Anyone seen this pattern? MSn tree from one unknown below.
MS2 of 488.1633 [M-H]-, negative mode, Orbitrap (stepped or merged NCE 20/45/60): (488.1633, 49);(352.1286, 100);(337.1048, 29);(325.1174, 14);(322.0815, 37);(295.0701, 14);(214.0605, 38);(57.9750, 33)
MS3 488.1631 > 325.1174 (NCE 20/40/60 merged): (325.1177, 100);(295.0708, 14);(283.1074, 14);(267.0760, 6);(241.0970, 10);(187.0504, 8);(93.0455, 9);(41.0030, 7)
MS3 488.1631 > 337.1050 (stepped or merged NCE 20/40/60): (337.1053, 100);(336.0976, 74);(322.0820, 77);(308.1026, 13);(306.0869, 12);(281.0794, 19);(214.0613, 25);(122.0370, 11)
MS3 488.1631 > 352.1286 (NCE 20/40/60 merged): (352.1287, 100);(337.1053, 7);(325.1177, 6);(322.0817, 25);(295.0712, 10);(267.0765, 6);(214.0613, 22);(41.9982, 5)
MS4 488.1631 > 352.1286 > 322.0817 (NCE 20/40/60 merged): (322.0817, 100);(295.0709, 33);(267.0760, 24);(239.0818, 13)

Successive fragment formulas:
C27H26N3O4S- -(C8H8S)-> C19H18N3O4- -(C2H6)-> C17H12N3O4-
- So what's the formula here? C27H27N3O4S
- Compound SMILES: C(Sc1nc(=O)c2c([nH]1)NC1=C(C(=O)CCC1)C2c1ccc(OC)c(OC)c1)c1ccc(C)cc1
